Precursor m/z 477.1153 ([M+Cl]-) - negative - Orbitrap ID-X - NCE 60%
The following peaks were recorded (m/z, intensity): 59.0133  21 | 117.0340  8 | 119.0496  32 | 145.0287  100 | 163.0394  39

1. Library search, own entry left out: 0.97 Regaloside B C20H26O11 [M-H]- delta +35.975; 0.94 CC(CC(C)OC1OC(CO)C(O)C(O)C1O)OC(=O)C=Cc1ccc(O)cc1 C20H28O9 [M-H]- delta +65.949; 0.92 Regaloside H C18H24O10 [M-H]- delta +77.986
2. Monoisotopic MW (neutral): 442.1475
3. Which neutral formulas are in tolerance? C15H27ClN4O9 (-1.7 ppm), C16H22N6O9 (+2.4 ppm), C20H26O11 (-3.6 ppm); 128 CHNOPSFCl formulas within 5 ppm
4. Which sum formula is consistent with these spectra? C20H26O11
5. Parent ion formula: C20H26ClO11-
6. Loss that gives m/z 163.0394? C11H19ClO8
7. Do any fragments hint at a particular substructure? 163.0394 = coumarate; 59.0133 = acetate or sugar cross-ring ion
8. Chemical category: Glycerolipids
9. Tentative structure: C1(OCC(COC(C)=O)OC(=O)C=Cc2ccc(O)cc2)OC(CO)C(O)C(O)C1O
10. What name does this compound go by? Regaloside I
